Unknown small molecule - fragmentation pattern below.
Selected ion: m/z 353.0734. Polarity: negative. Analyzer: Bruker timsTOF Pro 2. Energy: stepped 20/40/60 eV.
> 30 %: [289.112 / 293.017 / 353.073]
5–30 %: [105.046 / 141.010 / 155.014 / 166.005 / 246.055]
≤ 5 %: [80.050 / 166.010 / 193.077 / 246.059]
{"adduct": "[M-H]-", "formula": "C16H19ClN2O3S", "smiles": "CCCOc1cc(C)c(Cl)cc1S(=O)(=O)Nc1ncccc1C"}
